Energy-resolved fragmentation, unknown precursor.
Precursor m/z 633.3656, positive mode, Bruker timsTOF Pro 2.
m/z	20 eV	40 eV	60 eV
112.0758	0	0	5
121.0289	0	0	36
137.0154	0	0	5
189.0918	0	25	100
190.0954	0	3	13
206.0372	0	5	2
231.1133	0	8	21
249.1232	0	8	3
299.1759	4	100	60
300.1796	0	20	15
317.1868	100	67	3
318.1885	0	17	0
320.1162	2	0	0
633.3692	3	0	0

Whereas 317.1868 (C18H25N2O3+) is the most intense fragment under gentle conditions, 189.0918 (C12H13O2+) prevails under harsh ones.
Ion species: [2M+H]+
Provide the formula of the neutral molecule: C18H24N2O3
Top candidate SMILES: O=C1CCCC(CNC(=O)c2cccc(OC3CCCC3)c2)N1
